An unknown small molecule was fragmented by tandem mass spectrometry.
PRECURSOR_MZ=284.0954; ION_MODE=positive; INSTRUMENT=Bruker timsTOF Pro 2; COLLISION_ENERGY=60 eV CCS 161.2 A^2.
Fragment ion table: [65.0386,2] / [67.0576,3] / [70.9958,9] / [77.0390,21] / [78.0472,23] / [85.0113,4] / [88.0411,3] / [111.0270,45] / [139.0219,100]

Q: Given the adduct [M+H]+, what is the neutral mass? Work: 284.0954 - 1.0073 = 283.0881 Da.
27 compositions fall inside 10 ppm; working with C13H17NO4S (+1.0 ppm; RDBE 6).
Candidate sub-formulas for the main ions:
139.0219 C7H7OS+, loss of C6H11NO3
111.0270 C6H7S+, loss of C7H11NO4
88.0411 C3H6NO2+, loss of C10H12O2S
78.0472 C6H6+, loss of C7H12NO4S
77.0390 C6H5+, loss of C7H13NO4S
Substructures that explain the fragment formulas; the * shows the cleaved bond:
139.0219 *C(=O)c1cc(C)sc1C
111.0270 *c1cc(C)sc1C
The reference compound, Cc1cc(C(=O)N2CCOC(CC(=O)O)C2)c(C)s1, has the formula C13H17NO4S.
